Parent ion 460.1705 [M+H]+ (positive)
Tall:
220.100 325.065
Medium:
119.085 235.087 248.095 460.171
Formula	C26H25N3O3S
Fragments	248.095 C16H12N2O+; 119.085 C9H11+
Class	Phenylquinolines
Groups	amide; sulfonamide; benzene ring; pyridine
Smiles	CCC(NC(=O)c1c(NS(C)(=O)=O)c(-c2ccccc2)nc2ccccc12)c1ccccc1
Name	Pavinetant
Instrument	Orbitrap ID-X
Collision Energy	NCE 30
